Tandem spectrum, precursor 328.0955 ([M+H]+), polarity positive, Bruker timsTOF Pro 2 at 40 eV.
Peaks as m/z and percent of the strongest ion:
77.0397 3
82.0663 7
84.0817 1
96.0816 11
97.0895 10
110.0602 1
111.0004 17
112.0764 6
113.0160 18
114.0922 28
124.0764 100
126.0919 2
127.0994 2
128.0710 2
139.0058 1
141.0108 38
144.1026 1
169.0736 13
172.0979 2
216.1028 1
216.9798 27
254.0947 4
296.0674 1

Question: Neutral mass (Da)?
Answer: 327.0874
Question: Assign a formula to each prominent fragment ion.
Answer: 169.0736 C8H11NO3+; 141.0108 C7H6ClO+; 124.0764 C7H10NO+; 114.0922 C6H12NO+; 113.0160 C6H6Cl+; 111.0004 C6H4Cl+; 97.0895 C6H11N+; 96.0816 C6H10N+
Question: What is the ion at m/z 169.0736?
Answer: C8H11NO3+
Question: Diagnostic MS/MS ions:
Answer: 77.0397 = phenyl
Question: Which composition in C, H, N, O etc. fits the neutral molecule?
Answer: C15H18ClNO5
Question: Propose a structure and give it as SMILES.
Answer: COCC1(C(=O)O)CCCN1C(=O)COc1ccc(Cl)cc1
